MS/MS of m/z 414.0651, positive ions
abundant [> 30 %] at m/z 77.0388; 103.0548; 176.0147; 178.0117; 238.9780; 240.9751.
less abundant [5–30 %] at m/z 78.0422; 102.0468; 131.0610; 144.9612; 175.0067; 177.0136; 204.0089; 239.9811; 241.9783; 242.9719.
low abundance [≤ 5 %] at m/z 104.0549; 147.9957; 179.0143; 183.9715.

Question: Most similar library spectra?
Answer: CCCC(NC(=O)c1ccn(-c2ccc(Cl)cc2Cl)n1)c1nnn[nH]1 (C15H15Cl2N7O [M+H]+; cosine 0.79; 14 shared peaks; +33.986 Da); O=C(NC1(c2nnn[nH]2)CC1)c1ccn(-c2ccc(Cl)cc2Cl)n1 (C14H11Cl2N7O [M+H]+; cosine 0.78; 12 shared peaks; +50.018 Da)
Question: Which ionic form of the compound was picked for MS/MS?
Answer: [M+H]+
Question: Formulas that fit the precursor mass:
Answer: C18H13Cl2N7O (+4.7 ppm), C18H21Cl2N3S2 (+5.9 ppm), C10H25ClN3O6PS2 (-7.9 ppm), C11H9ClF5N9O (+9.6 ppm); 236 CHNOPSFCl formulas within 10 ppm
Question: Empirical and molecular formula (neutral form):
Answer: C18H13Cl2N7O
Question: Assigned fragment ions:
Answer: 238.9780 C10H5Cl2N2O+; 144.9612 C6H3Cl2+; 77.0388 C6H5+
Question: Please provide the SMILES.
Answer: O=C(NC(c1ccccc1)c1nn[nH]n1)c1ccn(-c2ccc(Cl)cc2Cl)n1
Question: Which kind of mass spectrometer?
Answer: Bruker timsTOF Pro 2
Question: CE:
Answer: 60 eV
Question: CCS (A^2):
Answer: 198.4
